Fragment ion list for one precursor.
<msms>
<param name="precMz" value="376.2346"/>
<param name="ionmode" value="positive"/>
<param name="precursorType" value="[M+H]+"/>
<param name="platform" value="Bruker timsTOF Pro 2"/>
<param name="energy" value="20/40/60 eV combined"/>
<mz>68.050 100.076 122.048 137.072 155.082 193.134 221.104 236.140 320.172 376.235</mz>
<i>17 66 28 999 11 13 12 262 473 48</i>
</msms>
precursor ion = C19H30N5O3+
formula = C19H29N5O3
groups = amide, methoxy, pyrrolidine, pyrazole
smiles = c1(C)nnc(C2CC(OC)CN2C(=O)c2cc(C(C)C)n(C(C)(C)C)n2)o1
